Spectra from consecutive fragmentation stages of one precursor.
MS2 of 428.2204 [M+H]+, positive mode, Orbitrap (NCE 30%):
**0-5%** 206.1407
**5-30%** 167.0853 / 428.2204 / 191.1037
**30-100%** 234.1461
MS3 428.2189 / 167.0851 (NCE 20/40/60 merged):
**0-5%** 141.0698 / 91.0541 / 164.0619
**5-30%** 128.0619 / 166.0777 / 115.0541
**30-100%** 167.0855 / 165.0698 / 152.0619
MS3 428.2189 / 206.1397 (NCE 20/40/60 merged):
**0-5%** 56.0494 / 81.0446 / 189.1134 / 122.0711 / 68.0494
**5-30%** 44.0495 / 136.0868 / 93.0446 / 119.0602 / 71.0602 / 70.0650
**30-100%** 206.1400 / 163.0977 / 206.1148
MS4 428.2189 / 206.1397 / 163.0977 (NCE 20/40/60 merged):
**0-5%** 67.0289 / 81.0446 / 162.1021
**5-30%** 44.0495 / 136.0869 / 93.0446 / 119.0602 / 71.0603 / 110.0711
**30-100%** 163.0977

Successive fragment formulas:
C24H26N7O+, minus C11H15N7O gives C13H11+
FORMULA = C24H25N7O
SMILES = CCn1nnc2c(N3CCN(C(=O)Cc4ccc(-c5ccccc5)cc4)CC3)ncnc21
